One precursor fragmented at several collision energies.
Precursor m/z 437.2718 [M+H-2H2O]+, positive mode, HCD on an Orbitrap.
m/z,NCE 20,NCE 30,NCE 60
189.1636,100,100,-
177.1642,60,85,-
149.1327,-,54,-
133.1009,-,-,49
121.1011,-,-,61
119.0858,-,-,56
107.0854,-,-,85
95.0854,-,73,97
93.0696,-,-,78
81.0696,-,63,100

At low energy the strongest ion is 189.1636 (C14H21+), but at high energy 81.0696 (C6H9+) outgrows it.
Fragments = 189.1636 C14H21+, 177.1642 C13H21+, 149.1327 C11H17+, 133.1009 C10H13+, 121.1011 C9H13+, 119.0858 C9H11+, 107.0854 C8H11+, 95.0854 C7H11+
Formula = C25H44O6S
Smiles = CC12CCC(O)CC1C(CC)C(O)C1C3CCC(C(C)CCOS(=O)(=O)O)C3(C)CCC12
